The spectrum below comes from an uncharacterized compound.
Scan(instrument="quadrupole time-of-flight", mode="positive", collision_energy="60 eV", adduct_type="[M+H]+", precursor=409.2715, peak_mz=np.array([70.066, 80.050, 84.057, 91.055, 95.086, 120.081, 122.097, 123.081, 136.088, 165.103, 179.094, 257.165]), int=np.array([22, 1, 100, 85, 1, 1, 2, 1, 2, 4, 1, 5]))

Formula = C23H32N6O
Smiles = C(c1ccccc1)N1CC2CCC(NC(=O)N3CCCC3c3nncn3C)CC2C1
